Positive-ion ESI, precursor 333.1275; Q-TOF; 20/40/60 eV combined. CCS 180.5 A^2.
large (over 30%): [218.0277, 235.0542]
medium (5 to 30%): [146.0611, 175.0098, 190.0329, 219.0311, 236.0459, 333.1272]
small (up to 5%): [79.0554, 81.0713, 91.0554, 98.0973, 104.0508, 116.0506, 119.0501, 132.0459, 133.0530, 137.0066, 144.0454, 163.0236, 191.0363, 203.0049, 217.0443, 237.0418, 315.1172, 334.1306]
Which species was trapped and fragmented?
[M+H]+
What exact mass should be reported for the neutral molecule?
332.1195
Which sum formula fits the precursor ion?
C17H21N2O3S+
Annotated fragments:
235.0542 C11H11N2O2S+; 218.0277 C11H8NO2S+; 190.0329 C10H8NOS+
Give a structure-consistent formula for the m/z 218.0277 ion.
C11H8NO2S+
The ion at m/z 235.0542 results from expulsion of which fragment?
C6H10O
Top-ranked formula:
C17H20N2O3S
Total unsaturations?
9
Moieties:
amide, alcohol, methoxy, benzene ring, thiazole
Output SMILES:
COc1ccccc1-c1nc(C(=O)NC2(CO)CCCC2)cs1
Which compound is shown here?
N-[1-(hydroxymethyl)cyclopentyl]-2-(2-methoxyphenyl)-1,3-thiazole-4-carboxamide
